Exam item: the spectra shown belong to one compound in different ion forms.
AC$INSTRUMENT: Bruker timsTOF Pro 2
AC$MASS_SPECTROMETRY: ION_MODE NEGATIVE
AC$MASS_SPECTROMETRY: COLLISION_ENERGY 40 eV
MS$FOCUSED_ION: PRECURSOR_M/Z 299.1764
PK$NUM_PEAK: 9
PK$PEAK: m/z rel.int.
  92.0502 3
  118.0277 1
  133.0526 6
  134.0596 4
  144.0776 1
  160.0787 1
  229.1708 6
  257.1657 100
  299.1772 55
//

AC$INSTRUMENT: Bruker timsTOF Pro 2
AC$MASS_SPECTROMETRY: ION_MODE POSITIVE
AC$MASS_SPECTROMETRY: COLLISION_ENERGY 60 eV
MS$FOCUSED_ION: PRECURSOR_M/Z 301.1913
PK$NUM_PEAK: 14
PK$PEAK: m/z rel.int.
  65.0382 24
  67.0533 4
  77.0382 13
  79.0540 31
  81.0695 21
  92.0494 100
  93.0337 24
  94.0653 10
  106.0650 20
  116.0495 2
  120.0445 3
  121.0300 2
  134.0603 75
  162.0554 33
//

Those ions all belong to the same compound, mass 300.1837 from 299.1764 as [M-H]-, 300.1840 from 301.1913 as [M+H]+.
Formula	C18H24N2O2
Fragments	from the [M+H]+ precursor, 162.0554 C9H8NO2+, 134.0603 C8H8NO+, 93.0337 C6H5O+, 92.0494 C6H6N+, 79.0540 C6H7+
Smiles	O=C(c1cccc(NC(C)=O)c1)N1CCCC2CCCCC21
